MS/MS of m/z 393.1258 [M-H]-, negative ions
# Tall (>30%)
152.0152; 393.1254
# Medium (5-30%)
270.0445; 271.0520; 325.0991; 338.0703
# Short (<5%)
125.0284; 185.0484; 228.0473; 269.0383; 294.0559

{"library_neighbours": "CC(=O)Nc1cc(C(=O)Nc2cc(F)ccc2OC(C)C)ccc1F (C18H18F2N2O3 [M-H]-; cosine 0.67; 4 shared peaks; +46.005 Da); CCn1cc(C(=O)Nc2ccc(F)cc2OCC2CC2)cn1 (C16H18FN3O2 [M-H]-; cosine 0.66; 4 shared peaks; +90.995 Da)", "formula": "C22H19FN2O4", "fragments": "338.0703 C18H11FN2O4-, 325.0991 C18H14FN2O3-, 271.0520 C14H8FN2O3-, 270.0445 C14H7FN2O3-, 152.0152 C7H3FNO2-", "rdbe": "14", "groups": "amide; benzene ring; furan; aryl fluoride", "smiles": "O=C(Nc1cc(F)ccc1OCC1CC1)c1cccc(NC(=O)c2ccco2)c1", "instrument": "Bruker timsTOF Pro 2", "collision_energy": "20/40/60 eV combined", "ccs": "215.6"}
